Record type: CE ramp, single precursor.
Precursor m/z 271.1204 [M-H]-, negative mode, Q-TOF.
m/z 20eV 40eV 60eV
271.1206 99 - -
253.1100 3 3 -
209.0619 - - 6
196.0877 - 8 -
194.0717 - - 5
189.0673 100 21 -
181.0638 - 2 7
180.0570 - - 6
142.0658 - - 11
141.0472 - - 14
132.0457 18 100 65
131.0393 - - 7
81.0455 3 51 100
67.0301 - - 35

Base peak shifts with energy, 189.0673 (C10H9N2O2-) first, then 81.0455 (C4H5N2-) at the top of the ramp.
Q: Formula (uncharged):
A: C14H16N4O2
Q: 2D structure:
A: CNC(=O)c1ccc(C)c(NC(=O)c2cncn2C)c1
Q: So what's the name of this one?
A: 1-methyl-N-[2-methyl-5-(methylcarbamoyl)phenyl]-1H-imidazole-5-carboxamide
